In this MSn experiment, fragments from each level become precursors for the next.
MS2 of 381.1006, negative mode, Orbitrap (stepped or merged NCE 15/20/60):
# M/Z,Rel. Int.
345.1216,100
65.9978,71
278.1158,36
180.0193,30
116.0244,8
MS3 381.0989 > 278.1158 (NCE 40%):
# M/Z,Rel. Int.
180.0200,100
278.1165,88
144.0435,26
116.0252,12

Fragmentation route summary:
C16H19Cl2N6O- -(C3H2ClNO)-> C13H17ClN5-
Q: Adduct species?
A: [M+Cl]-
Q: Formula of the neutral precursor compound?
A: C16H19ClN6O
Q: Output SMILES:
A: n1c(Cl)nc(N(C)C2CN(C(=O)CC#N)CCC2C)c2cc[nH]c12
